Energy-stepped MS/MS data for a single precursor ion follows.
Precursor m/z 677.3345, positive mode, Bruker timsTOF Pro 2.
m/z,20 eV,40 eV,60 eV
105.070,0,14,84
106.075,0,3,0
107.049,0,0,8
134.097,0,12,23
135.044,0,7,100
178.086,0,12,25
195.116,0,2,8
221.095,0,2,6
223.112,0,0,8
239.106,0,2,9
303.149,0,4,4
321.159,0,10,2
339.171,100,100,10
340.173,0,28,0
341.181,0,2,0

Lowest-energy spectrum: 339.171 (C20H23N2O3+) on top. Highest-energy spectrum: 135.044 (C8H7O2+) on top.
{"adduct": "[2M+H]+", "formula": "C20H22N2O3", "smiles": "Cc1ccc(CN2CCC(NCc3ccc(C(=O)O)cc3)C2=O)cc1"}
